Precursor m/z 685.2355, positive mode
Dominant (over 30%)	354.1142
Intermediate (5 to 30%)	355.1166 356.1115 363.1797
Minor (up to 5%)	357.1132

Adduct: [2M+Na]+
Formula: C18H21NO3S
Instrument: Bruker timsTOF Pro 2
Collision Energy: 20 eV
Ccs: 268.0
